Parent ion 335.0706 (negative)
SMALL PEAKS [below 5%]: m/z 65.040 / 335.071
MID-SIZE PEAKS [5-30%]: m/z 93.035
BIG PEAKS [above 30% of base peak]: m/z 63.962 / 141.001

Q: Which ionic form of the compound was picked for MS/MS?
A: [M-H]-
Q: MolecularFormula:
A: C15H16N2O5S
Q: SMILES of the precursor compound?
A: Cc1cc(C2CCCN2S(=O)(=O)c2ccccc2C(=O)O)on1
Q: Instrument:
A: Orbitrap ID-X, MSn scans merged into one pseudo-MS2
Q: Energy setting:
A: NCE 15/20/40/60 merged
